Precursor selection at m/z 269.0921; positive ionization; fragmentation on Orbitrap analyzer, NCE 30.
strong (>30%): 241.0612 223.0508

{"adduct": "[M+H]+", "candidate_formulas": "C15H12N2O3 (+0.1 ppm), C8H12N8OS (-2.4 ppm), C8H18ClN4O2P (-2.9 ppm); 15 CHNOPSFCl formulas within 5 ppm", "formula": "C15H12N2O3", "rdbe": "11", "smiles": "CCOC(=O)c1c[nH]c2c(ccc3cccnc32)c1=O"}
